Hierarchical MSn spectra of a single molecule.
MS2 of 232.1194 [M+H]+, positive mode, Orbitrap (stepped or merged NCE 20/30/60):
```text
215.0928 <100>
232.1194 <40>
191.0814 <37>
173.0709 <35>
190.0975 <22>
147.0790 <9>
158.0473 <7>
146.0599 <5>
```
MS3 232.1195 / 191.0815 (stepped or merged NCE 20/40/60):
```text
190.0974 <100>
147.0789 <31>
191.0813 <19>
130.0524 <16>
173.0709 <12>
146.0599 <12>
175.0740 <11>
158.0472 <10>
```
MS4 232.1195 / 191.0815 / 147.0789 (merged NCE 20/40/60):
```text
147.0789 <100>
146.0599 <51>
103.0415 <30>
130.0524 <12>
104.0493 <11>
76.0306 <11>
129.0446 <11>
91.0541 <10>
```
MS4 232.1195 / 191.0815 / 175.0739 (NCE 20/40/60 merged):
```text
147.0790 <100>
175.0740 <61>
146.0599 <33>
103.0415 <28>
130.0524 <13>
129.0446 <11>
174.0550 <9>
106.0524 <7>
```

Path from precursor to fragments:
C11H14N5O+, minus C3H5 gives C8H9N5O+, minus N2O gives C8H9N3+
FORMULA: C11H13N5O
SMILES: c1(OC)ccc2c(C)nc(N=C(N)N)nc2c1
NAME: MPO-IN-28
